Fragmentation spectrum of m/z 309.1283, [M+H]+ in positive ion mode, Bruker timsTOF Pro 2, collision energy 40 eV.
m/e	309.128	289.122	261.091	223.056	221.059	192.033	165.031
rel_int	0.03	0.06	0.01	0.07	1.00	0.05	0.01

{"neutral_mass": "308.1204", "precursor_ion": "C15H19ClFN4+", "fragments": "289.122 C15H18ClN4+, 221.059 C10H10ClN4+, 192.033 C9H7ClN3+", "neutral_losses": "FH (hydrogen fluoride) to 289.122", "formula": "C15H18ClFN4", "rdbe": "8", "groups": "aniline nitrogen; benzene ring; piperidine; aryl chloride", "smiles": "Cn1c(-c2ccccc2Cl)nnc1N1CCC(C)(F)CC1"}
